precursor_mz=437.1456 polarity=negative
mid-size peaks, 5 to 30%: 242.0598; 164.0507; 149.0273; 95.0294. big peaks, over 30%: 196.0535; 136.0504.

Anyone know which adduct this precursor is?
[M-H]-
Formulas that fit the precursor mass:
C23H23FN4O2S (+0.7 ppm), C16H27ClN4O8 (+2.6 ppm), C23H32ClO2PS (-4.7 ppm); 121 CHNOPSFCl formulas within 5 ppm
Formula:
C23H23FN4O2S
Functional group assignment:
amide, thioether, benzene ring, aryl fluoride
Structure, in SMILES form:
CC(NC(=O)c1ccc(Oc2nccnc2N2CCSCC2)cc1)c1ccc(F)cc1
Which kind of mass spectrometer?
Orbitrap ID-X
Energy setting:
NCE 45%
